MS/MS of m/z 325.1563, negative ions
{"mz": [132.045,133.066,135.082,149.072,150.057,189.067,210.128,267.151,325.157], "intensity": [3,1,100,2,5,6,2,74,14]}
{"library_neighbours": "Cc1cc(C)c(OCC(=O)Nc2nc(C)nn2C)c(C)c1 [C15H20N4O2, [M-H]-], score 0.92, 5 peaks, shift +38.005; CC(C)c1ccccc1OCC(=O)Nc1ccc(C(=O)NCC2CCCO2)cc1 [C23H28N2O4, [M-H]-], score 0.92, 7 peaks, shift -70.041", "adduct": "[M-H]-", "formula": "C19H22N2O3", "groups": "amide; benzene ring", "name": "N-methyl-3-[2-(2,3,6-trimethylphenoxy)acetamido]benzamide", "smiles": "CNC(=O)c1cccc(NC(=O)COc2c(C)ccc(C)c2C)c1", "instrument": "Bruker timsTOF Pro 2", "collision_energy": "20/40/60 eV combined", "ccs": "185.4"}
